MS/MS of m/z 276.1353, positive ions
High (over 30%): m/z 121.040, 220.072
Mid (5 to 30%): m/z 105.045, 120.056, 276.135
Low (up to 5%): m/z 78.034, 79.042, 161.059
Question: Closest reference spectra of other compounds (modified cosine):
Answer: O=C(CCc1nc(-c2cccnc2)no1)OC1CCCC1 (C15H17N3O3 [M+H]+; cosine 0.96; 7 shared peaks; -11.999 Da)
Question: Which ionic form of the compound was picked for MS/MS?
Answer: [M+H]+
Question: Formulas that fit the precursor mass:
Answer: C14H17N3O3 (+3.8 ppm), C11H21ClF3NO (+6.0 ppm), C9H15F2N7O (-9.4 ppm); 17 CHNOPSFCl formulas within 10 ppm
Question: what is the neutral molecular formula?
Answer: C14H17N3O3
Question: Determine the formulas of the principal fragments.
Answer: 220.072 C10H10N3O3+; 120.056 C6H6N3+; 79.042 C5H5N+
Question: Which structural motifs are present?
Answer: ester; pyridine
Question: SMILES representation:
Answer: CC(C)(C)OC(=O)CCc1nc(-c2cccnc2)no1
Question: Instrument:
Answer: Bruker timsTOF Pro 2
Question: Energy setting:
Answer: 20/40/60 eV combined
Question: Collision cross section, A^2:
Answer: 176.3
